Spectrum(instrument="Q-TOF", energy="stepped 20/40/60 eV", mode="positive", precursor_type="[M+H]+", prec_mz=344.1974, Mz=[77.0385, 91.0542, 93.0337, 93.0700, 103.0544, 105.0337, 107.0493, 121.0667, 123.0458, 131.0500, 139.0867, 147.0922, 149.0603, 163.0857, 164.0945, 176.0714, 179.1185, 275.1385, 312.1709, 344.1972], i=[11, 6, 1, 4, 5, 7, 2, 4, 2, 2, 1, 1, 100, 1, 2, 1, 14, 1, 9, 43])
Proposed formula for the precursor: C19H26N3O3+. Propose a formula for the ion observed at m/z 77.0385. C6H5+. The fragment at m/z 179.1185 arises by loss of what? C9H11NO2. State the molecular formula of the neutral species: C19H25N3O3. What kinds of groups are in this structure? methoxy; tertiary amine; benzene ring; pyrrolidine; pyrazole. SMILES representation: COc1c(C2CCCN2Cc2cccc3c2OCCO3)c(C)nn1C.
